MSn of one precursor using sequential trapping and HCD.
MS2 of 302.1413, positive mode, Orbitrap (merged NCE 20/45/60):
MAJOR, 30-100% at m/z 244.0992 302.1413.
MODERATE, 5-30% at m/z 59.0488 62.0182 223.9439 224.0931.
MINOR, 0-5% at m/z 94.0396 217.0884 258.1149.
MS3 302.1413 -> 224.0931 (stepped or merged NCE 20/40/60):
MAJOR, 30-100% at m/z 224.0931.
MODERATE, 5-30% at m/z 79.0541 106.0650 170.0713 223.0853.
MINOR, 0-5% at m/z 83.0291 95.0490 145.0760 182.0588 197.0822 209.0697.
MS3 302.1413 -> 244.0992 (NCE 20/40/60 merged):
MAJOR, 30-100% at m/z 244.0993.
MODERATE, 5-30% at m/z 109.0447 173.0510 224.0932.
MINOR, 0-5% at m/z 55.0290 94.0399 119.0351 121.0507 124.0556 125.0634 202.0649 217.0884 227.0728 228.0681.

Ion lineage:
C15H17FN5O+ -(C3H7FO)-> C12H10N5+
C15H17FN5O+ -(C3H6O)-> C12H11FN5+
1. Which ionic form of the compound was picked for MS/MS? [M+H]+
2. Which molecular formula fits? C15H16FN5O
3. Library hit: N-(5-fluoro-2-methylphenyl)-9-(2-methoxyethyl)-9H-purin-6-amine
4. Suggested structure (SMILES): COCCn1cnc2c(Nc3cc(F)ccc3C)ncnc21
